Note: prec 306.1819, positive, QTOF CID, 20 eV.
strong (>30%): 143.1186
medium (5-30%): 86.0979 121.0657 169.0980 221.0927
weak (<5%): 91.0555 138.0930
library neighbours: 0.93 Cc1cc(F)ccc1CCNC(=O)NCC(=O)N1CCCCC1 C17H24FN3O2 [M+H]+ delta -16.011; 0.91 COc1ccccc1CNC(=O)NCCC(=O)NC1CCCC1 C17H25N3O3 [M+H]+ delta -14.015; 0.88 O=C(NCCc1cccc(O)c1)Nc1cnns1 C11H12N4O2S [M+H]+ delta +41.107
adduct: [M+H]+
neutral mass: 305.1739
candidate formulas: C16H23N3O3 (+2.2 ppm), C14H25F2N3S (+2.9 ppm), C10H24N7O2P (+5.6 ppm), C14H20FN7 (-5.9 ppm), C13H27N3O3S (-8.8 ppm); 15 CHNOPSFCl formulas within 10 ppm
formula: C16H23N3O3
neutral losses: C5H11N (piperidine) to 221.0927
groups: amide, methoxy, urea, benzene ring, piperidine
smiles: COc1ccccc1CNC(=O)NCC(=O)N1CCCCC1
